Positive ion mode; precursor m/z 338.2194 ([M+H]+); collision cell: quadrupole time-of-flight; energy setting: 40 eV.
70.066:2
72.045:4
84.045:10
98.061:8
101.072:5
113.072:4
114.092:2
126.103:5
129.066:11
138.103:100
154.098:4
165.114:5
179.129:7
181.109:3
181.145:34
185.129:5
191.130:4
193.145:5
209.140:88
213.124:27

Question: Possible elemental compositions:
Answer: C16H27N5O3 (+2.2 ppm), C14H29F2N5S (+2.8 ppm), C21H27N3O (-9.8 ppm); 16 CHNOPSFCl formulas within 10 ppm
Question: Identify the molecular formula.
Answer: C16H27N5O3
Question: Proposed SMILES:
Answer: CC(C)c1n[nH]c(C2CN(CC(=O)NC3CCOCC3)CCO2)n1
